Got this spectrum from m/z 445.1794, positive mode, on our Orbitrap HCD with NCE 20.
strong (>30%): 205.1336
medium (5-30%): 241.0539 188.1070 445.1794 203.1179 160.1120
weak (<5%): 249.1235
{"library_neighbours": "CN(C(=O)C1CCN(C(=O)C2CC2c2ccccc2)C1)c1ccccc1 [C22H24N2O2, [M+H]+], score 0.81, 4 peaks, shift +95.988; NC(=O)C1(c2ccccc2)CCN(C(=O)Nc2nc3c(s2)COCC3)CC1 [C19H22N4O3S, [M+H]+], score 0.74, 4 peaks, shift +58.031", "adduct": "[M+H]+", "neutral_mass": "444.1728", "formula": "C23H26ClFN4O2", "fragments": "241.0539 C11H11ClFN2O+, 205.1336 C12H17N2O+, 203.1179 C12H15N2O+, 188.1070 C12H14NO+, 160.1120 C11H14N+", "groups": "amide, aniline nitrogen, urea, benzene ring, piperidine, pyrrolidine, aryl fluoride", "smiles": "NC(=O)C1(c2ccccc2)CCN(C(=O)NC2CCN(c3ccc(Cl)c(F)c3)C2)CC1"}
